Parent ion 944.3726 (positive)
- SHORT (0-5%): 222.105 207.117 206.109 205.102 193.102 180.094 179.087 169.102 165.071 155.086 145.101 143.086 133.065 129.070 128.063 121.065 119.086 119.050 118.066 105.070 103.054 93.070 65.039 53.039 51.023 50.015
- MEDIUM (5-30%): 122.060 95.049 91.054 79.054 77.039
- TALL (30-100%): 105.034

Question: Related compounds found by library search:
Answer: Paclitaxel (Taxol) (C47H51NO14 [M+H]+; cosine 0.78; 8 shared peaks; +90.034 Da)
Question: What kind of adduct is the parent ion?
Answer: [M+H]+
Question: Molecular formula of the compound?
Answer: C50H57NO17
Question: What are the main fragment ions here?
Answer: 122.060 C7H8NO+, 105.034 C7H5O+, 95.049 C6H7O+
Question: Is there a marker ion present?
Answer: 105.034 = benzoyl, 91.054 = benzyl/tropylium, 77.039 = phenyl
Question: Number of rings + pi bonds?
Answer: 23
Question: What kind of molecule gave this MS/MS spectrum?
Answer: Lipids and lipid-like molecules > Prenol lipids
Question: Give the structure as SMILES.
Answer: CC(=O)OC12COC1CC(OC1OCC(O)C(O)C1O)C1(C)C(=O)C(O)C3=C(C)C(OC(=O)C(O)C(NC(=O)c4ccccc4)c4ccccc4)CC(O)(C(OC(=O)c4ccccc4)C21)C3(C)C
Question: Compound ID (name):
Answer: 10-Deacetyl-7-xylosyl Paclitaxel
Question: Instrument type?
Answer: Orbitrap ID-X
Question: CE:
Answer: NCE 60
